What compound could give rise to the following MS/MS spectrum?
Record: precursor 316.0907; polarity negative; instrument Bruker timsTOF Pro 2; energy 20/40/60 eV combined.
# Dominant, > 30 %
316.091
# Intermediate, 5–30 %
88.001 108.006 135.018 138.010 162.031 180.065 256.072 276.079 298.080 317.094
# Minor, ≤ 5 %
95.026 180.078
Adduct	[M-H]-
Formula	C13H14F3N3O3
Smiles	O=C(NC1CC2CC(C(=O)O)CC21)c1[nH]ncc1C(F)(F)F
Name	rac-(1R,5R,6S)-6-[4-(trifluoromethyl)-1H-pyrazole-5-amido]bicyclo[3.2.0]heptane-3-carboxylic acid
